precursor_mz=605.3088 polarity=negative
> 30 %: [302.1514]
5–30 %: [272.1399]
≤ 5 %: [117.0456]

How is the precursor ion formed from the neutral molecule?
[2M-H]-
Which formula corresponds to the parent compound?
C16H21N3O3
Which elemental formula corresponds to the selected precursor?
C32H41N6O6-
Structure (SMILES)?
O=C(NC1CCC(CO)CC1)c1cccc2[nH]c(CO)nc12
What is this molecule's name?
2-(hydroxymethyl)-N-[(1s,4s)-4-(hydroxymethyl)cyclohexyl]-1H-1,3-benzodiazole-4-carboxamide
Which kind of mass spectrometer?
Bruker timsTOF Pro 2
CE:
stepped 20/40/60 eV
CCS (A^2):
234.8
